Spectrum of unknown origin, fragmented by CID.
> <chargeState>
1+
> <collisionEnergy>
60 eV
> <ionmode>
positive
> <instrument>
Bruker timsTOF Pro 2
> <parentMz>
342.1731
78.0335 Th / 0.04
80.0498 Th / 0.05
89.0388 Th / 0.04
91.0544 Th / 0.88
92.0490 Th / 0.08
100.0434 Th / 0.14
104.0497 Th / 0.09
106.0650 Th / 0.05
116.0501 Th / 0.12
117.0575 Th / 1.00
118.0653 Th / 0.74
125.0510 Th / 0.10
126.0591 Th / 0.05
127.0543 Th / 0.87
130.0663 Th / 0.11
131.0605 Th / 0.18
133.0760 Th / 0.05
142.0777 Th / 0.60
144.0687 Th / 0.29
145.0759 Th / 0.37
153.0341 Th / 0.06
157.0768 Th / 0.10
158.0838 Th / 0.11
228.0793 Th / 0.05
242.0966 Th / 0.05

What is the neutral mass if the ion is [M+H]+? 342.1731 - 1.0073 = 341.1658 Da.
Elemental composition C18H20FN5O (+1.9 ppm, RDBE 11), picked from 37 formulas within 10 ppm.
Working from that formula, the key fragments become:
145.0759 C9H9N2+, loss of C9H12FN3O
142.0777 C6H9FN3+, loss of C12H12N2O
131.0605 C8H7N2+, loss of C10H14FN3O
125.0510 C6H6FN2+, loss of C12H15N3O
118.0653 C8H8N+, loss of C10H13FN4O
Rough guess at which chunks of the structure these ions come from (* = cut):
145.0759 *C(c1cccnc1)N(*)C1CC1
142.0777 *Nc1ncnc(CC)c1F
125.0510 *c1ncnc(CC)c1F
Candidate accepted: CCc1ncnc(NC2CC(=O)N(C3CC3)C2c2cccnc2)c1F, C18H20FN5O.
